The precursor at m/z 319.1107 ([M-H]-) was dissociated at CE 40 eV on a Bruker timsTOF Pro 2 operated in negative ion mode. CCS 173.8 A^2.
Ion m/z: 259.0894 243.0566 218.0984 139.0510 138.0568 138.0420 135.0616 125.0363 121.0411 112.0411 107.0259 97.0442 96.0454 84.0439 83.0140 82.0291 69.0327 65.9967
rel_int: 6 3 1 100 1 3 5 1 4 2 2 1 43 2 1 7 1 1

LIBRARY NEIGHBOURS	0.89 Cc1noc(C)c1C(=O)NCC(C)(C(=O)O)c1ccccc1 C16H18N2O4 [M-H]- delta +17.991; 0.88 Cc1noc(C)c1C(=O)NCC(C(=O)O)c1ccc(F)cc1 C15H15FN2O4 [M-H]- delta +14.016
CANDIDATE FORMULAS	C16H17FN2O4 (+2.3 ppm), C19H16N2O3 (+5.9 ppm), C11H23F2O6P (-6.4 ppm), C24H16O (-6.7 ppm); 58 CHNOPSFCl formulas within 10 ppm
FORMULA	C16H17FN2O4
PRECURSOR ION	C16H16FN2O4-
FRAGMENTS	259.0894 C14H12FN2O2-, 139.0510 C6H7N2O2-, 135.0616 C9H8F-, 96.0454 C5H6NO-, 82.0291 C4H4NO-
NEUTRAL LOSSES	C2H4O2 (acetic acid) to 259.0894
SMILES	Cc1noc(C)c1C(=O)NC(C)(CC(=O)O)c1cccc(F)c1
